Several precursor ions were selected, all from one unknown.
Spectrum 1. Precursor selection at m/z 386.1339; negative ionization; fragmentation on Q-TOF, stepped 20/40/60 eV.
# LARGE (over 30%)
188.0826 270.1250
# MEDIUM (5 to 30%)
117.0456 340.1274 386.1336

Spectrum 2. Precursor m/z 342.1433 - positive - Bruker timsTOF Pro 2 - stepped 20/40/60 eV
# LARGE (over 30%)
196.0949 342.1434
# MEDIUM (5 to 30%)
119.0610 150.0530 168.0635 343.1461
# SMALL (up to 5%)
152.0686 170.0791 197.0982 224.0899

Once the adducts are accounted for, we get 341.1357 from 386.1339 as [M+HCOO]-; 341.1360 from 342.1433 as [M+H]+.
Question: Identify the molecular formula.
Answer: C16H18F3N3O2
Question: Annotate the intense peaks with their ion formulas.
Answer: from the [M+HCOO]- precursor, 340.1274 C16H17F3N3O2-, 270.1250 C15H16N3O2-, 188.0826 C10H10N3O-, 117.0456 C7H5N2-
Question: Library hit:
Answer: 2-(1H-1,3-benzodiazol-1-yl)-1-[4-hydroxy-4-(trifluoromethyl)piperidin-1-yl]propan-1-one
Question: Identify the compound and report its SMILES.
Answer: n1cn(C(C)C(=O)N2CCC(O)(C(F)(F)F)CC2)c2ccccc12
